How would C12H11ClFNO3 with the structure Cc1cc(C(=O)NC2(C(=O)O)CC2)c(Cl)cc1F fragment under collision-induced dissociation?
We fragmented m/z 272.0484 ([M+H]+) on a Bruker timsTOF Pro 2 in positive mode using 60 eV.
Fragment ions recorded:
81.013, int 0.06 / 83.029, int 0.10 / 107.030, int 0.96 / 108.037, int 0.65 / 116.991, int 0.23 / 143.007, int 1.00 / 171.000, int 0.11
CCS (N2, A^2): 152.9
